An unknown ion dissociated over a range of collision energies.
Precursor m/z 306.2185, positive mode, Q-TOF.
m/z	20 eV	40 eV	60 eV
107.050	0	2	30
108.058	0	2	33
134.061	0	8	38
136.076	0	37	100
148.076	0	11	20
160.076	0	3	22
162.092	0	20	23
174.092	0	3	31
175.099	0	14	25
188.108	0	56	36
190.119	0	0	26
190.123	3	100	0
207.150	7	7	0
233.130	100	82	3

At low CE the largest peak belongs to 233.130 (C13H17N2O2+); by high CE, 136.076 (C8H10NO+) is largest.
- How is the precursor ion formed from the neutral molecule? [M+H]+
- What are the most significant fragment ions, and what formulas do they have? 233.130 C13H17N2O2+, 190.123 C12H16NO+, 188.108 C12H14NO+, 175.099 C11H13NO+, 174.092 C11H12NO+, 162.092 C10H12NO+, 160.076 C10H10NO+, 148.076 C9H10NO+
- Provide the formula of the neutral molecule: C17H27N3O2
- Resolved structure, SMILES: CCC(C)NC(=O)NCC1CCN(c2cccc(OC)c2)C1
